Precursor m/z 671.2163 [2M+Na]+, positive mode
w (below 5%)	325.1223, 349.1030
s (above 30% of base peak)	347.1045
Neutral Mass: 324.1144
Formula: C15H20N2O4S
Instrument: Bruker timsTOF Pro 2
Collision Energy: 40 eV
Ccs: 266.9
